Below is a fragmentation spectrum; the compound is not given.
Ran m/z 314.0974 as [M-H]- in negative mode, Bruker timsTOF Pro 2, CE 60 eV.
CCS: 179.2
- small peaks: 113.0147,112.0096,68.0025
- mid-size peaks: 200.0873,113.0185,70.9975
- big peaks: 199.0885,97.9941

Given [M-H]-, one obtains M = 314.0974 + 1.0073 = 315.1047 Da.
48 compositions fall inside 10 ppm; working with C16H17N3O2S (+1.7 ppm; RDBE 10).
The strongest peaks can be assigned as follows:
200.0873 C8H14N3OS-, loss of C8H2O
113.0185 C4H5N2S-, loss of C12H11NO2
112.0096 C4H4N2S-, loss of C12H12NO2
97.9941 C3H2N2S-, loss of C13H14NO2
Candidate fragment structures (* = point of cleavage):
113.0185 *Cc1csc(N*)n1
112.0096 *Cc1csc(N*)n1
97.9941 *Nc1nc(*)cs1
Final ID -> NC(=O)Cc1csc(NC(=O)C2CCCc3ccccc32)n1 | C16H17N3O2S
